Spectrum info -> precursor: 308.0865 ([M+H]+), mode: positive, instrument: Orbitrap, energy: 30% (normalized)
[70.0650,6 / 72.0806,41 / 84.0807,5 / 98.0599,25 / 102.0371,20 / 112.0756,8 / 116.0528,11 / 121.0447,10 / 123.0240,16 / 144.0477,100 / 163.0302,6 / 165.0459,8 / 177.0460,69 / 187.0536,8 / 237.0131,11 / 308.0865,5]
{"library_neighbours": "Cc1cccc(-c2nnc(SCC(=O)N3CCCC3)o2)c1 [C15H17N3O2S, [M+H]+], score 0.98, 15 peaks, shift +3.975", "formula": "C14H14FN3O2S", "diagnostic_ions": "70.0650 = pyrrolinium (proline/pyrrolidine immonium)", "smiles": "O=C(CSc1nnc(-c2ccccc2F)o1)N1CCCC1"}
